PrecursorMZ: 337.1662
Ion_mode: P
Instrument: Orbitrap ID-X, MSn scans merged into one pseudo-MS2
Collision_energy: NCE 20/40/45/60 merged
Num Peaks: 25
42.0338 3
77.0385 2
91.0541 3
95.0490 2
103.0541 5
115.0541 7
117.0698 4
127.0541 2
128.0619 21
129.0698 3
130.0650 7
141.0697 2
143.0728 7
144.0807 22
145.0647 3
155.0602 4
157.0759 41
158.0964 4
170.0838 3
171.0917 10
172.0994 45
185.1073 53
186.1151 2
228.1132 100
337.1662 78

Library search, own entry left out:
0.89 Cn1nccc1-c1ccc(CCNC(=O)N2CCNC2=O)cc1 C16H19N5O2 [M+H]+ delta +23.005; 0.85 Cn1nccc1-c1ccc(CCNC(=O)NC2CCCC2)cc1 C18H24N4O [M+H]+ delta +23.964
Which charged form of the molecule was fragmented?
[M+H]+
Neutral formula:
C19H20N4O2
Peak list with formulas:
228.1132 C13H14N3O+, 185.1073 C12H13N2+, 172.0994 C11H12N2+
Notable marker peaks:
91.0541 = benzyl/tropylium; 77.0385 = phenyl
Candidate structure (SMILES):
c1(-c2ccc(CCNC(=O)c3cc(C4CC4)on3)cc2)ccnn1C
